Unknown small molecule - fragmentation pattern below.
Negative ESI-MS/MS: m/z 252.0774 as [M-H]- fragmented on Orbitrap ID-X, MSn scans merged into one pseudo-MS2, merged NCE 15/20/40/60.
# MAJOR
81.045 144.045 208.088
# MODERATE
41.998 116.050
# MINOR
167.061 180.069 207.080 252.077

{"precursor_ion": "C14H10N3O2-", "fragments": "208.088 C13H10N3-; 144.045 C9H6NO-; 81.045 C4H5N2-", "formula": "C14H11N3O2", "rdbe": "11", "smiles": "Cc1nccn1-c1cc(C(=O)O)c2ccccc2n1"}
